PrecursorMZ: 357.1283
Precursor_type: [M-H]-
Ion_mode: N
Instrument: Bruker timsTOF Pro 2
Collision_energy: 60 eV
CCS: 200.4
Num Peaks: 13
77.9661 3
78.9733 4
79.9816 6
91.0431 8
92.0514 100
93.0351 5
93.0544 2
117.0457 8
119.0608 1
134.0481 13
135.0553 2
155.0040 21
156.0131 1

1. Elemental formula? C19H22N2O3S
2. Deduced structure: C1Cc2ccccc2C(NC(=O)c2ccc(S(N)(=O)=O)cc2)C(C)C1
3. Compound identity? N-{6-methyl-6,7,8,9-tetrahydro-5H-benzo[7]annulen-5-yl}-4-sulfamoylbenzamide
